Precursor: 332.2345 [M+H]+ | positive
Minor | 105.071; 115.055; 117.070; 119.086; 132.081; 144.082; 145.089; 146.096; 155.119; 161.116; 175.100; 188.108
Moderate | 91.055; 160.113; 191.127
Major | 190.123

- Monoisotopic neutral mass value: 331.2260
- Which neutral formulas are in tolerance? C16H30FN3O3 (+0.3 ppm), C18H34ClNO2 (-1.8 ppm), C19H29N3O2 (+3.8 ppm), C16H30F5N (-7.9 ppm); 13 CHNOPSFCl formulas within 10 ppm
- What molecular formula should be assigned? C19H29N3O2
- Annotate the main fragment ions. 190.123 C12H16NO+, 160.113 C11H14N+, 155.119 C8H15N2O+, 145.089 C10H11N+, 91.055 C7H7+
- Annotated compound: 3-(2-methyl-2-phenylmorpholin-4-yl)-1-(4-methylpiperazin-1-yl)propan-1-one
- What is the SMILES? CN1CCN(C(=O)CCN2CCOC(C)(c3ccccc3)C2)CC1
- Instrument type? Bruker timsTOF Pro 2
- CE: 40 eV
- Collision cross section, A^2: 179.4
